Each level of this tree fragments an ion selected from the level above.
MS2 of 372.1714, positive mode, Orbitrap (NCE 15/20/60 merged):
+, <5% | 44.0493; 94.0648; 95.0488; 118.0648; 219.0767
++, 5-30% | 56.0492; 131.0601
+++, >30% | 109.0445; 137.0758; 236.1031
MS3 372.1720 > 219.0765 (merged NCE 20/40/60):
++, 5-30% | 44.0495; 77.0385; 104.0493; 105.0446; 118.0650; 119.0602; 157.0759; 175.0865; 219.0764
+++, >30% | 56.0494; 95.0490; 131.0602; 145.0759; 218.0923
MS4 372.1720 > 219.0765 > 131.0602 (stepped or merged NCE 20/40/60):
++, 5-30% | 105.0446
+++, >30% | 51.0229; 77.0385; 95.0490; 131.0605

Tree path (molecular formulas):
C20H23FN3O3+ -(C9H12FN)-> C11H11N2O3+ -(C3H4O3)-> C8H7N2+
adduct: [M+H]+
formula: C20H22FN3O3
smiles: CC(C)(NCC(O)Cn1c(-c2ccccc2)noc1=O)c1cccc(F)c1
